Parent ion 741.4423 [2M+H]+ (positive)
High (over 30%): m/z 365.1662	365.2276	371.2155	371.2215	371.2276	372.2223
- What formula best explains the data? C21H27FN4O
- Precursor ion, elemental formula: C42H55F2N8O2+
- Which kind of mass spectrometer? Bruker timsTOF Pro 2
- Energy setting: 20/40/60 eV combined
- CCS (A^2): 275.4
